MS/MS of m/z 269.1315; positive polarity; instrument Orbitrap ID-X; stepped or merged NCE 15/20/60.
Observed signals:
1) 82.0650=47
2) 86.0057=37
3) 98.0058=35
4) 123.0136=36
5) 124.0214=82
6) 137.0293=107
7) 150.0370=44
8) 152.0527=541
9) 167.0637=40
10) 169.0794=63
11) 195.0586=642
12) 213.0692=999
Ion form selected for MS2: [M+H]+. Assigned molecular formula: C13H20N2O2S. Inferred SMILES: CC(C)(C)OC(=O)N1CCC(c2nccs2)CC1.
